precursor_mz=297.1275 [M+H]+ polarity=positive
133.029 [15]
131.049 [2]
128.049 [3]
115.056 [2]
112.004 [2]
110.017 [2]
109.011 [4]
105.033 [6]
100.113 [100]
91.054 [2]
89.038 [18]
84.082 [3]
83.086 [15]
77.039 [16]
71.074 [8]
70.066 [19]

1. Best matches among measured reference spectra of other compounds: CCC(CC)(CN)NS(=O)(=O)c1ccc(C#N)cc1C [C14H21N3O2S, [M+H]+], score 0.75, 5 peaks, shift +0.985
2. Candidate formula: C14H20N2O3S
3. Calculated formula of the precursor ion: C14H21N2O3S+
4. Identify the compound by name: N-[3-(aminomethyl)pentan-3-yl]-1-benzofuran-2-sulfonamide
5. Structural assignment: CCC(CC)(CN)NS(=O)(=O)c1cc2ccccc2o1
6. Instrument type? Bruker timsTOF Pro 2
7. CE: 60 eV
8. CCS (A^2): 169.2
